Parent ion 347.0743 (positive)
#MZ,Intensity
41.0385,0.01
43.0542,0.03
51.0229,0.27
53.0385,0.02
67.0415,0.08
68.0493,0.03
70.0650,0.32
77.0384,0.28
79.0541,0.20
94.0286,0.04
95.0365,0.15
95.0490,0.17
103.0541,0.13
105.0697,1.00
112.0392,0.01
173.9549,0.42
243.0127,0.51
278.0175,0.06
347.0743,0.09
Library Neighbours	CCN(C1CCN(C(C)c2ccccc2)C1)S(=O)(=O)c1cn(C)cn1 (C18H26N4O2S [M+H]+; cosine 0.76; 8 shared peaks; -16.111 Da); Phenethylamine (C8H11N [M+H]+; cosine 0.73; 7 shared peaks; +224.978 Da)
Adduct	[M+H]+
Formula	C17H19BrN2O
Precursor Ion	C17H20BrN2O+
Smiles	CC(c1ccccc1)N1CCC(Oc2ccncc2Br)C1
Instrument	Orbitrap ID-X, MSn scans merged into one pseudo-MS2
Collision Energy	NCE 20/30/40/60 merged
